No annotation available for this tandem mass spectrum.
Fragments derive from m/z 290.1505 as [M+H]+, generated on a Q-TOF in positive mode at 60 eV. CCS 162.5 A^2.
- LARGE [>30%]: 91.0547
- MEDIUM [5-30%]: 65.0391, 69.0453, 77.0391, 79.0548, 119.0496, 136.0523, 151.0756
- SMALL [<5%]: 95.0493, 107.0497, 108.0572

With [M+H]+ as the ion type, we get M = 290.1505 - 1.0073 = 289.1432.
There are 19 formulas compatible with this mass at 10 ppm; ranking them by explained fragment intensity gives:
C8H19N9OS -0.4 ppm, 100%
C15H19N3O3 +2.0 ppm, 100%
C9H20N7O2P +5.6 ppm, 100%
Equal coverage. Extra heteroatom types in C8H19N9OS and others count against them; C15H19N3O3 stands (+2.0 ppm, RDBE 8).
The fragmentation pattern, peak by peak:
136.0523 C6H6N3O+, loss of C9H14O2
119.0496 C8H7O+, loss of C7H13N3O2
91.0547 C7H7+, loss of C8H13N3O3; benzyl/tropylium
69.0453 C3H5N2+, loss of C12H15NO3
65.0391 C5H5+, loss of C10H15N3O3
Give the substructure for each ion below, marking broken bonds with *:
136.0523 *NC(=O)CCn1cccn1
69.0453 *n1cccn1
The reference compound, COc1cc(CCNC(=O)CCn2cccn2)ccc1O, has the formula C15H19N3O3.
